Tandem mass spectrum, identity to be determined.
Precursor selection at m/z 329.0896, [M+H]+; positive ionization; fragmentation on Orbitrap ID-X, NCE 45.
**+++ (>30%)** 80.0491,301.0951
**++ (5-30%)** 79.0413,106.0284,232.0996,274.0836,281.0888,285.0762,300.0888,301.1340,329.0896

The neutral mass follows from [M+H]+ as 329.0896 - 1.0073 = 328.0823 Da.
Taking C18H11F3N2O from the 39 candidates at 5 ppm (-0.1 ppm error, RDBE 13).
Top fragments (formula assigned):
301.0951 C17H12F3N2+, loss of carbon monoxide (CO)
281.0888 C17H11F2N2+, loss of CHFO
232.0996 C16H12N2+, loss of C2F3O
106.0284 C6H4NO+, loss of C12H8F3N
80.0491 C5H6N+, loss of C13H6F3NO
79.0413 C5H5N+, loss of C13H7F3NO
Fragment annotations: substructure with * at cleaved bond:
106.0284 *C(=O)c1ccncc1
80.0491 *c1ccncc1
79.0413 *c1ccncc1
The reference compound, O=C(C=Cc1ccc2ccc(C(F)(F)F)cc2n1)c1ccncc1, has the formula C18H11F3N2O.
